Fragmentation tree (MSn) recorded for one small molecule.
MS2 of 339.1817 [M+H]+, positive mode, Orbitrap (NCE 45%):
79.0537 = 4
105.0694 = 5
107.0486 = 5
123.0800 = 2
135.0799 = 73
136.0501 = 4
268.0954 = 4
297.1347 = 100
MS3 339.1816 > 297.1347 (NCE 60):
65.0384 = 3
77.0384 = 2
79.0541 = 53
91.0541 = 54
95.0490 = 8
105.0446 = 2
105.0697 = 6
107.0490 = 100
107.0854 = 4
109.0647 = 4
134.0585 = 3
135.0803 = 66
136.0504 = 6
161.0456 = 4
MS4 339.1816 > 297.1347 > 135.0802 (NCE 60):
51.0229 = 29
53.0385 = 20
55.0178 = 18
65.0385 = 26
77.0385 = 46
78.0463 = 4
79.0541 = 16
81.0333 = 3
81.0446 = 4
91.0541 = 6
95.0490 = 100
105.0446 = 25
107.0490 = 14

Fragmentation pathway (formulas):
C19H23N4O2+ -(C3H6)-> C16H17N4O2+ -(C7H6N4O)-> C9H11O+
Formula	C19H22N4O2
Smiles	CCOc1cccc(CNc2nc3ccncc3n(C(C)C)c2=O)c1
Name	2-{[(3-ETHOXYPHENYL)METHYL]AMINO}-4-(PROPAN-2-YL)-3H,4H-PYRIDO[3,4-B]PYRAZIN-3-ONE
